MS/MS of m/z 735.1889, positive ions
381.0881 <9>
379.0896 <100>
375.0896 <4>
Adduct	[2M+Na]+
Formula	C19H17FN2O2S
Instrument	Bruker timsTOF Pro 2
Collision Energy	20 eV
Ccs	261.4
